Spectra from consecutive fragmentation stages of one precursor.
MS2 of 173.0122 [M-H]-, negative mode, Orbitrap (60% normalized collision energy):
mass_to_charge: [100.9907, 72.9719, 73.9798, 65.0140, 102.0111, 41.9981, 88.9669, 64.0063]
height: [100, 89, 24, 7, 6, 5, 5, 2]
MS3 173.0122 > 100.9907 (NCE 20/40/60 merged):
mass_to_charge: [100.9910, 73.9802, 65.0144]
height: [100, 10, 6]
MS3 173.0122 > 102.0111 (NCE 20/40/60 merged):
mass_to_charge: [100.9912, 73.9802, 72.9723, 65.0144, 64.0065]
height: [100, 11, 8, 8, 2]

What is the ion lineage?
C6H6ClN2O2- -(C3H4O2)-> C3H2ClN2-
FORMULA	C6H7ClN2O2
SMILES	CCn1ncc(Cl)c1C(=O)O
